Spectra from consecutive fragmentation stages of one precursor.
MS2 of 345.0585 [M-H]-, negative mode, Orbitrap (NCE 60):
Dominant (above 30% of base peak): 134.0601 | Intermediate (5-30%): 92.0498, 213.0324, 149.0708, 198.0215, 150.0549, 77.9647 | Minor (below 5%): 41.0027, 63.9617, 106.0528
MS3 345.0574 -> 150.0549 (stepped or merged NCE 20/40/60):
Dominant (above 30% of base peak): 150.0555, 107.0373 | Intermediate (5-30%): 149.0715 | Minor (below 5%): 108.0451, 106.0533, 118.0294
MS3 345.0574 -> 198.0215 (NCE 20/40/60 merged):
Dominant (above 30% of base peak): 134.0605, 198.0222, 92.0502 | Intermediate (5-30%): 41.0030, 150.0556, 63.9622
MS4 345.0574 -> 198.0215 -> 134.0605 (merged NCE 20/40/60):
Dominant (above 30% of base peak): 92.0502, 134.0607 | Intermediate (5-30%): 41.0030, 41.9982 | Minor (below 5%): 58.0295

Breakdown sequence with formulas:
C13H17N2O5S2- -(C5H9NO2S)-> C8H8NO3S- -(O2S)-> C8H8NO-
{"formula": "C13H18N2O5S2", "smiles": "CSCCC(NS(=O)(=O)c1ccc(NC(C)=O)cc1)C(=O)O"}
